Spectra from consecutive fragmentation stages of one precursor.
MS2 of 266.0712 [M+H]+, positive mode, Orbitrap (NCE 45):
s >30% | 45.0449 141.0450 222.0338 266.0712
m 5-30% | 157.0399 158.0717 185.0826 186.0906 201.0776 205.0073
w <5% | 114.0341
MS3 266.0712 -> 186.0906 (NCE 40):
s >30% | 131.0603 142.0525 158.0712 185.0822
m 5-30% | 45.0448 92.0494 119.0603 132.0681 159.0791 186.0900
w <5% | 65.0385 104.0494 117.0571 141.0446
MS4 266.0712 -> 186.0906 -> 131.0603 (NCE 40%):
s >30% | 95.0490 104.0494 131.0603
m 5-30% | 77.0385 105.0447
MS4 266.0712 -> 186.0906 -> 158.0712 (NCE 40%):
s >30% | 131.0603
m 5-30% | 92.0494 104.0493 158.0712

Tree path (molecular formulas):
C10H12N5O2S+ -(H2NO2S)-> C10H10N4+ -(CH2N)-> C9H8N3+
1. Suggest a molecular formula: C10H11N5O2S
2. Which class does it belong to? Benzenoids > Benzene and substituted derivatives > Benzenesulfonamides
3. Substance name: 4-[(6-AMINO-4-PYRIMIDINYL)AMINO]BENZENESULFONAMIDE
4. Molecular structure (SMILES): Nc1cc(Nc2ccc(S(N)(=O)=O)cc2)ncn1
